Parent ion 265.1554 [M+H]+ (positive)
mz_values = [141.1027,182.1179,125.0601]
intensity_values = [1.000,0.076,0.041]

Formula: C14H20N2O3
Fragments: 182.1179 C10H16NO2+, 141.1027 C7H13N2O+, 125.0601 C7H9O2+
Name: 3-cyclopropyl-1-[2-(3-methoxyphenoxy)propyl]urea
Smiles: COc1cccc(OC(C)CNC(=O)NC2CC2)c1
Instrument: Bruker timsTOF Pro 2
Collision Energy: 20 eV
